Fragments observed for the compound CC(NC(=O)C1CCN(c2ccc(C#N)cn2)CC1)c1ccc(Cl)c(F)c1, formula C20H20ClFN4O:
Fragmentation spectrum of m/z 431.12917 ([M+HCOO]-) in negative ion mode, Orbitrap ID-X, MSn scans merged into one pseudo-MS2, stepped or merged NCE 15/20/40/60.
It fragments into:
(44.99770 77) (50.00343 59) (91.03008 210) (118.04098 1000) (186.10360 66) (266.07512 52) (385.12355 921)
